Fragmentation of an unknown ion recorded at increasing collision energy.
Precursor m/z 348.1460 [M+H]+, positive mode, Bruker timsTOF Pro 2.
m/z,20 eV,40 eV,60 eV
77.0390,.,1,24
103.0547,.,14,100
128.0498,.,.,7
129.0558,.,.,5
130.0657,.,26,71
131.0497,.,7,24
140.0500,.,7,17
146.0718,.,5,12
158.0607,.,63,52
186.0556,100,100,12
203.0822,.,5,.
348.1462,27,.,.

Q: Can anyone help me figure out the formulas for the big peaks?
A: 186.0556 C11H8NO2+; 158.0607 C10H8NO+; 146.0718 C8H8N3+; 140.0500 C10H6N+; 130.0657 C9H8N+; 77.0390 C6H5+
Q: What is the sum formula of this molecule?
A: C19H17N5O2
Q: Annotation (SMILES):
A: Cc1nc(-c2ccco2)ccc1C(=O)NCCNc1ncccc1C#N
